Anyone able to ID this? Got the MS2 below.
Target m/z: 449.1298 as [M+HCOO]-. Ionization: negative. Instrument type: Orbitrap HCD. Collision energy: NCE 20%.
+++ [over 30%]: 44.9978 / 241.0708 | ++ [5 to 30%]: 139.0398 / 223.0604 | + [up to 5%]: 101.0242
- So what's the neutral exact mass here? 404.1319
- Give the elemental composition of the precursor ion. C18H25O13-
- Assigned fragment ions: 241.0708 C11H13O6-, 139.0398 C7H7O3-, 44.9978 CHO2-
- Assign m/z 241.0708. C11H13O6-
- What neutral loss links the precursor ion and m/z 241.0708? C7H12O7
- What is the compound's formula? C17H24O11
- In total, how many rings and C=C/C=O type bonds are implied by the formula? 6
- Can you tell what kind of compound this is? Prenol lipids / Terpene glycosides
- Predicted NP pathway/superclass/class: Terpenoids > Monoterpenoids
- Substructures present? ester; ketone; alcohol; methoxy; glycoside
- What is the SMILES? COC(=O)C1=COC(OC2OC(CO)C(O)C(O)C2O)C2C(C)CC(=O)C12O
- Identity: Hastatoside
